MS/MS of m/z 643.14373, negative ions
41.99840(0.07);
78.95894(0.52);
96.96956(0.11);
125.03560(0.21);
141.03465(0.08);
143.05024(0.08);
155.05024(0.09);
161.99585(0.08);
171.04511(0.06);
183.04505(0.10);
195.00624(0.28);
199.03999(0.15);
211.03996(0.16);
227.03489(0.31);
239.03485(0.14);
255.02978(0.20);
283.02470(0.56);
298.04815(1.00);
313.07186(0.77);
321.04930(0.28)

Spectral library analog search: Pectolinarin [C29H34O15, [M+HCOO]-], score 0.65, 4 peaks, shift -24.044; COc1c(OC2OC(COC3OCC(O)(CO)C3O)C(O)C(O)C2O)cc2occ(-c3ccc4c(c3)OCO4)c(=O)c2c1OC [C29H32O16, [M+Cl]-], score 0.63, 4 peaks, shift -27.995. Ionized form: [M+Cl]-. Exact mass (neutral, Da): 608.1741. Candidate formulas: C28H32O15 (+0.3 ppm), C22H38Cl2N2O13 (-1.3 ppm), C32H34FN2O3PS2 (+1.8 ppm), C20H30FN8O11P (-2.0 ppm); 467 CHNOPSFCl formulas within 5 ppm. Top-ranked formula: C28H32O15. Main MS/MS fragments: 313.07186 C17H13O6-, 298.04815 C16H10O6-. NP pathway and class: Shikimates and Phenylpropanoids > Isoflavonoids. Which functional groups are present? phenol; alcohol; methoxy; glycoside; benzene ring. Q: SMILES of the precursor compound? COc1ccc(-c2coc3cc(OC4OC(COC5OCC(O)C(O)C5O)C(O)C(O)C4O)c(OC)c(O)c3c2=O)cc1. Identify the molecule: Kakkalide. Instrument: Orbitrap ID-X, MSn scans merged into one pseudo-MS2. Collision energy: NCE 20/30/40/60 merged.
